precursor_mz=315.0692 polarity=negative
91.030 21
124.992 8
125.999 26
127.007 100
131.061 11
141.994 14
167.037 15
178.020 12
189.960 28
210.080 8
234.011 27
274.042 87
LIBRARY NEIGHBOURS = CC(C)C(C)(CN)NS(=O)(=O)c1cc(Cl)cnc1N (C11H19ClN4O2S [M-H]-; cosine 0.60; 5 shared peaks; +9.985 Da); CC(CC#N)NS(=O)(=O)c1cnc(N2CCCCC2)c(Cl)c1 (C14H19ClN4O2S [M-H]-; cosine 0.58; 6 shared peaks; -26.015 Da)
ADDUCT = [M-H]-
FORMULA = C12H17ClN4O2S
SMILES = CCNc1ncc(S(=O)(=O)NC(CC)CC#N)cc1Cl
INSTRUMENT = Bruker timsTOF Pro 2
COLLISION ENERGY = 40 eV
CCS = 172.2
